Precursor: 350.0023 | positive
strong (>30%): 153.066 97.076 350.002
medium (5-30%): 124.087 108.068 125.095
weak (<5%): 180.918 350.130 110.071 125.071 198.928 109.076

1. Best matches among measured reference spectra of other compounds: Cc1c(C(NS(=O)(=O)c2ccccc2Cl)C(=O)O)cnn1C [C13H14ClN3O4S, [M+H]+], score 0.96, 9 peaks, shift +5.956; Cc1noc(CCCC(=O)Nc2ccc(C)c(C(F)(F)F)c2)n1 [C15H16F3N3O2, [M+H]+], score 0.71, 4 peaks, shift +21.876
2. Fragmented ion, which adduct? [M+H]+
3. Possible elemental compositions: C7H12Cl2F3NO7 (+2.1 ppm), C11H12ClN3O4S2 (-2.2 ppm), C10H4N7O6P (-3.0 ppm), C11H10Cl2FN5OS (-4.8 ppm); 59 CHNOPSFCl formulas within 5 ppm
4. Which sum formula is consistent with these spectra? C11H12ClN3O4S2
5. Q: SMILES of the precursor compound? Cc1c(C(NS(=O)(=O)c2ccc(Cl)s2)C(=O)O)cnn1C
6. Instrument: Orbitrap ID-X
7. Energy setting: 20% (normalized)
